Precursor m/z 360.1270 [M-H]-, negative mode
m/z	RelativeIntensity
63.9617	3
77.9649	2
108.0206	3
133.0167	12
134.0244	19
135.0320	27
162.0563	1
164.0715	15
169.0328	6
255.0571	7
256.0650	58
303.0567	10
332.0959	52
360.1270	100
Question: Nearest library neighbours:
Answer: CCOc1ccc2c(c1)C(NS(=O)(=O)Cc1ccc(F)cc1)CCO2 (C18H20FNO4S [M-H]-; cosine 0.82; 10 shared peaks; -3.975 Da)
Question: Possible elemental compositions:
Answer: C19H23NO4S (-1.4 ppm), C17H20FN5OS (-8.3 ppm), C11H28ClN5O2S2 (-8.4 ppm); 80 CHNOPSFCl formulas within 10 ppm
Question: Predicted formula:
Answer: C19H23NO4S
Question: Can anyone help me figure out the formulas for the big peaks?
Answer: 332.0959 C17H18NO4S-; 303.0567 C15H13NO4S-; 256.0650 C11H14NO4S-; 255.0571 C11H13NO4S-; 164.0715 C9H10NO2-
Question: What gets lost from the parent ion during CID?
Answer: C2H4 (ethylene) to 332.0959
Question: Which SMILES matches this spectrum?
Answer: CCOc1ccc2c(c1)C(NS(=O)(=O)Cc1ccccc1C)CCO2
Question: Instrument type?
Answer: Bruker timsTOF Pro 2
Question: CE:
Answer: stepped 20/40/60 eV
Question: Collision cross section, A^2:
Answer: 184.5
